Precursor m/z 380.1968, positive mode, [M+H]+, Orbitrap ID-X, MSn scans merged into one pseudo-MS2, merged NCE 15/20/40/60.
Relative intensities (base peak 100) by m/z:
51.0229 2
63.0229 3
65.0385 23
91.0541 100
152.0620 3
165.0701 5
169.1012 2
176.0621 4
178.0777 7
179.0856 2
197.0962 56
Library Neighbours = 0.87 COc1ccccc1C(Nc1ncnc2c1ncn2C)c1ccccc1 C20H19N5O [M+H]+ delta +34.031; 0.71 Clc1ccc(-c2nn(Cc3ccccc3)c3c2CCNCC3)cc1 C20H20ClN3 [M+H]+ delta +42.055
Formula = C22H25N3O3
Fragments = 197.0962 C14H13O+; 91.0541 C7H7+; 65.0385 C5H5+
Diagnostic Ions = 91.0541 = benzyl/tropylium
Rdbe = 12
Groups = lactam, methoxy, urea, benzene ring, piperazine
Smiles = COc1ccccc1C(NC(=O)N1CCN(C2CC2)C(=O)C1)c1ccccc1
